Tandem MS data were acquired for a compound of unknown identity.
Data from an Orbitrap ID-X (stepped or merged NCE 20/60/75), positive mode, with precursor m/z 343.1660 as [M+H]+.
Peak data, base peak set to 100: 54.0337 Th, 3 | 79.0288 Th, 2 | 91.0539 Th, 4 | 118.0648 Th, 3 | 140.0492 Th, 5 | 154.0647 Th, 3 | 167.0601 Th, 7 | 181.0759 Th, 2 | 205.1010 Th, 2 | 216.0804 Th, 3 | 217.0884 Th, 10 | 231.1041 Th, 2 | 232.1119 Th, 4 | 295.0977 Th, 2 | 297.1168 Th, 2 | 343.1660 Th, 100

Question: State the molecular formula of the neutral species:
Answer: C20H18N6
Question: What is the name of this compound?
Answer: 8-amino-2,3-bis(4-methylphenyl)pyrazino[2,3-d]pyridazin-5-ylamine
Question: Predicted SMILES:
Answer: Cc1ccc(-c2nc3c(N)nnc(N)c3nc2-c2ccc(C)cc2)cc1
